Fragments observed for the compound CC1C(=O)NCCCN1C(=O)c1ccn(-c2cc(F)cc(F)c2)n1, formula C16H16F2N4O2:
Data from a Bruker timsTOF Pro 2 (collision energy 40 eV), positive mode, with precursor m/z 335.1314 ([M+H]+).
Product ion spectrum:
n	M/Z	Relative intensity %	ion
1	206.0533	10.3	C10H6F2N3+
2	207.0373	100.0	C10H5F2N2O+
3	236.0637	3.1	C11H8F2N3O+
4	264.0947	13.1	C13H12F2N3O+
CCS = 174.7
